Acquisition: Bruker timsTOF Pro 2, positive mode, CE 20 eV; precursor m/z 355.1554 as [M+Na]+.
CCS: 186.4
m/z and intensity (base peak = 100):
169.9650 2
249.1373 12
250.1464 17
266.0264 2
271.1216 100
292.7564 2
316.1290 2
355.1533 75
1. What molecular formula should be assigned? C17H21FN4O2
2. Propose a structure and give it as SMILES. Cc1cc(C(=O)N2CCN(C)C(c3nc(C)no3)C2)cc(C)c1F
